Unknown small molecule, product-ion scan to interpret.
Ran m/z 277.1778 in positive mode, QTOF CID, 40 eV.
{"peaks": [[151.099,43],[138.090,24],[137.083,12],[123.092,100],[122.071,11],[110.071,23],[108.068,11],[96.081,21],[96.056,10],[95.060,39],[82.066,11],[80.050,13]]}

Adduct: [M+H]+
Neutral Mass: 276.1699
Fragments: 151.099 C7H11N4+, 123.092 C7H11N2+, 95.060 C5H7N2+
Formula: C13H20N6O
Groups: tertiary amine
Smiles: Cc1nnc2n1CCN(Cc1noc(CC(C)C)n1)C2
